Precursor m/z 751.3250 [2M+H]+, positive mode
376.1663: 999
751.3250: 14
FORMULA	C22H21N3O3
PRECURSOR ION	C44H43N6O6+
FRAGMENTS	376.1663 C22H22N3O3+
INSTRUMENT	Bruker timsTOF Pro 2
COLLISION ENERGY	20 eV
CCS	264.0
